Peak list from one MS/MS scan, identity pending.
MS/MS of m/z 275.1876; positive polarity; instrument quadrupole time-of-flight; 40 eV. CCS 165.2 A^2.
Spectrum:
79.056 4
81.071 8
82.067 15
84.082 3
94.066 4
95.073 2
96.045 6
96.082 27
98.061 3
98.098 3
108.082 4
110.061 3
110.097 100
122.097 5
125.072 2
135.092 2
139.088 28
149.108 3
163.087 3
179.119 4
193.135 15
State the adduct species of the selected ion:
[M+H]+
From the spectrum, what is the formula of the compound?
C15H22N4O
Moieties:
tertiary amine, piperidine, pyrazole
Output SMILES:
Cc1cnn(CC2CCCCN2Cc2cc(C)on2)c1
Compound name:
1-[(5-methyl-1,2-oxazol-3-yl)methyl]-2-[(4-methyl-1H-pyrazol-1-yl)methyl]piperidine
